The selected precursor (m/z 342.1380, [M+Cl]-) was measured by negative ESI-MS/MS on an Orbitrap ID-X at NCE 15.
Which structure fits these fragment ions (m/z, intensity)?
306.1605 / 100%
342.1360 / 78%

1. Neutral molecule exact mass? 307.1685
2. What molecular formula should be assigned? C19H21N3O
3. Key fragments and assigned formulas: 306.1605 C19H20N3O-
4. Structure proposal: CC(C)c1cc(C(=O)NCCn2cccc2)c2ccccc2n1
